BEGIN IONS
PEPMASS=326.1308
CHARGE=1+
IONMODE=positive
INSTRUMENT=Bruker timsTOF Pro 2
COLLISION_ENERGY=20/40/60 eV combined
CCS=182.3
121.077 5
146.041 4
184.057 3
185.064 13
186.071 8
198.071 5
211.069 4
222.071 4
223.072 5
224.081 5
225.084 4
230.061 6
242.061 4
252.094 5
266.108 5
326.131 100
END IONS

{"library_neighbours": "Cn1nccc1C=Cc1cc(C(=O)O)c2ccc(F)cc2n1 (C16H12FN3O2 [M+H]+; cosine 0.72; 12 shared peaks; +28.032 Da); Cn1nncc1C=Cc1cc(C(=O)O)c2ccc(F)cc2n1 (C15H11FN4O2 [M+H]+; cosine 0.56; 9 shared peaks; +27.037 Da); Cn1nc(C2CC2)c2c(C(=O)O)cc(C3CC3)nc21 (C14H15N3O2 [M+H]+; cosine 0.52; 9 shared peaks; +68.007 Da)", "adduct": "[M+H]+", "neutral_mass": "325.1227", "candidate_formulas": "C12H21ClF5NO (+1.0 ppm), C18H16FN3O2 (+2.7 ppm), C13H16F5N3O (+6.7 ppm), C9H20ClN7O4 (-9.2 ppm), C12H21ClFN3O4 (+9.4 ppm); 48 CHNOPSFCl formulas within 10 ppm", "formula": "C18H16FN3O2", "groups": "carboxylic acid; benzene ring; pyridine; pyrazole; aryl fluoride", "smiles": "CCc1nn(C)cc1C=Cc1cc(C(=O)O)c2ccc(F)cc2n1"}
